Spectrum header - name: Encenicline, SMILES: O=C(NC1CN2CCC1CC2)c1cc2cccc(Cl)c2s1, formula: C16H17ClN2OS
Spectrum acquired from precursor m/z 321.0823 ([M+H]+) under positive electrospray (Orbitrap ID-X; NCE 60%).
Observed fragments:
"M/Z","height","Annotation"
"42.0337","78","C2H4N+"
"54.0336","37","C3H4N+"
"55.0540","166","C4H7+"
"56.0492","178","C3H6N+"
"67.0539","51","C5H7+"
"68.0491","174","C4H6N+"
"69.0569","63","C4H7N+"
"79.0538","150","C6H7+"
"80.0491","38","C5H6N+"
"81.0695","411","C6H9+"
"82.0647","557","C5H8N+"
"91.0539","60","C7H7+"
"93.0695","86","C7H9+"
"95.0726","76","C6H9N+"
"96.0804","39","C6H10N+"
"108.0804","88","C7H10N+"
"110.0961","814","C7H12N+"
"166.9716","37","C8H4ClS+"
"194.9665","999","C9H4ClOS+"
"321.0831","59","C16H18ClN2OS+"
